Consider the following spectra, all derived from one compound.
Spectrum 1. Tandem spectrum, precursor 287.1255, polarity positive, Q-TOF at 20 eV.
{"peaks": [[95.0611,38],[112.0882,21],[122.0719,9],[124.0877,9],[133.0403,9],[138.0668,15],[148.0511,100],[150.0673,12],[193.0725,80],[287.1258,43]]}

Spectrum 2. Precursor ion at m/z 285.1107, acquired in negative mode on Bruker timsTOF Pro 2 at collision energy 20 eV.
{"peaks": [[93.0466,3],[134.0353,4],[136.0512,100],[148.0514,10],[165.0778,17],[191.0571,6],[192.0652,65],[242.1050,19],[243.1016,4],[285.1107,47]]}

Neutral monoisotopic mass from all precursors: 286.1182 from 287.1255 as [M+H]+, 286.1180 from 285.1107 as [M-H]-.
formula: C13H14N6O2
fragments: from the [M+H]+ precursor, 193.0725 C8H9N4O2+; 148.0511 C7H6N3O+; 138.0668 C6H8N3O+; 112.0882 C5H10N3+; 95.0611 C5H7N2+
smiles: O=c1n(CC(=O)Nc2cc(CC)n[nH]2)nc2ccccn12
